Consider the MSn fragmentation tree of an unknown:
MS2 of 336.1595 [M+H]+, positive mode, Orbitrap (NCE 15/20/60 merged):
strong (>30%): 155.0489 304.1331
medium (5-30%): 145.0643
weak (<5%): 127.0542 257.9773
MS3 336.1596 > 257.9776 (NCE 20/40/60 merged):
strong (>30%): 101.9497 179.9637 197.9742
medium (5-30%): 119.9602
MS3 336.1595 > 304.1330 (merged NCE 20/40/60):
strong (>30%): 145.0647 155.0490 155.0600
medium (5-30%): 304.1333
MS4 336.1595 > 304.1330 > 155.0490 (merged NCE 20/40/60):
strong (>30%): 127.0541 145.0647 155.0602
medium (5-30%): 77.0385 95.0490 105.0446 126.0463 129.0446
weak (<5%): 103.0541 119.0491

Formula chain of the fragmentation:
C21H22NO3+ -(CH4O)-> C20H18NO2+ -(C9H11NO)-> C11H7O+
Proposed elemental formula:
C21H21NO3
What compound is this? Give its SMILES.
COc1cccc(C(CNC(=O)c2cccc3ccccc23)OC)c1
